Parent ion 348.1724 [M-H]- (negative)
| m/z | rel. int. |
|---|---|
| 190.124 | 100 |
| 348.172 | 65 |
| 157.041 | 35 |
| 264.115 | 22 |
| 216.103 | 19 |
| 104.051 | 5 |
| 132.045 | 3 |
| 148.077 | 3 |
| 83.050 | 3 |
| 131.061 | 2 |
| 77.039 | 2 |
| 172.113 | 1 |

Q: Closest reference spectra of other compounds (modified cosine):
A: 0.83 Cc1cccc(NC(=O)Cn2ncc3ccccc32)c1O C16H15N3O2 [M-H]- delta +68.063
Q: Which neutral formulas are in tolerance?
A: C21H23N3O2 (+1.9 ppm), C18H27N3O2S (-7.8 ppm), C12H26F3N3O5 (-8.0 ppm), C17H19N9 (+9.6 ppm); 39 CHNOPSFCl formulas within 10 ppm
Q: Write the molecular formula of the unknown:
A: C21H23N3O2
Q: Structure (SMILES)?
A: CC(C)CC(=O)NC(C(=O)Nc1ccc(CC#N)cc1)c1ccccc1
Q: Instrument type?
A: Bruker timsTOF Pro 2
Q: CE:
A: stepped 20/40/60 eV
Q: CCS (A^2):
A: 197.6
